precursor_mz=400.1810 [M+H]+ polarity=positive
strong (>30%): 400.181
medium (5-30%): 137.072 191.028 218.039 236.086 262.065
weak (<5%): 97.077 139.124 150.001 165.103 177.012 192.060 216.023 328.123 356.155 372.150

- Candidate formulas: C18H32Cl2FNO3 (-1.5 ppm), C20H25N5O2S (+2.1 ppm), C17H24ClF2N7 (-3.1 ppm), C20H22FN5O3 (+7.7 ppm); 93 CHNOPSFCl formulas within 10 ppm
- Elemental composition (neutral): C20H25N5O2S
- Formula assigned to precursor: C20H26N5O2S+
- Major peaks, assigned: 372.150 C18H22N5O2S+; 356.155 C18H22N5OS+; 236.086 C11H14N3OS+; 218.039 C10H8N3OS+; 191.028 C9H7N2OS+; 177.012 C8H5N2OS+; 165.103 C9H13N2O+; 137.072 C7H9N2O+
- Number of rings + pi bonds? 11
- Proposed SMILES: CCn1nc(C(C)C)cc1C(=O)Nc1ccc2nc(N3CCOCC3)sc2c1
- MS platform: Bruker timsTOF Pro 2
- Which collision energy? 20/40/60 eV combined
- CCS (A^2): 213.1
